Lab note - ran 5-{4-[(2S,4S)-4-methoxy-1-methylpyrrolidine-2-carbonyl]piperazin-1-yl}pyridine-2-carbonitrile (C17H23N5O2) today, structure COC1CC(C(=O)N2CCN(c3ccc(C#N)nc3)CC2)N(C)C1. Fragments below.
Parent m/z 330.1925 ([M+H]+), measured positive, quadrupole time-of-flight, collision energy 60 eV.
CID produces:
67.0422 9 "C4H5N+"
80.0496 3 "C5H6N+"
82.0656 100 "C5H8N+"
114.0918 11 "C6H12NO+"
CCS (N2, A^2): 184.2
